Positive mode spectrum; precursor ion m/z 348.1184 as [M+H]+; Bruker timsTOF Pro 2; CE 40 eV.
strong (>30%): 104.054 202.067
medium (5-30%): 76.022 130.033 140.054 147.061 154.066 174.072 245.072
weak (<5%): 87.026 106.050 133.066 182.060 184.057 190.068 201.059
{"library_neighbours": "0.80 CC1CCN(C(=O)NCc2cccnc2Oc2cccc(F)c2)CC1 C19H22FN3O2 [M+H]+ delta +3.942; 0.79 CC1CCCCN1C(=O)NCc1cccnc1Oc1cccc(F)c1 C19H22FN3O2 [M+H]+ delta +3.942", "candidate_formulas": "C11H18ClN7O4 (+0.7 ppm), C17H18FN3O2S (+2.2 ppm), C18H19FNO3P (+7.1 ppm); 80 CHNOPSFCl formulas within 10 ppm", "formula": "C17H18FN3O2S", "smiles": "O=C(NCc1cccnc1Oc1cccc(F)c1)N1CCSCC1", "name": "N-{[2-(3-fluorophenoxy)pyridin-3-yl]methyl}thiomorpholine-4-carboxamide"}
